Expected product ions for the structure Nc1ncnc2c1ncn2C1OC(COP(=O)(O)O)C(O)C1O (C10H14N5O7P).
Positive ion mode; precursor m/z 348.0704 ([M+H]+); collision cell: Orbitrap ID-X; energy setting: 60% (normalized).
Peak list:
137.046 3
136.062 100 C5H6N5+
97.028 12 C5H5O2+
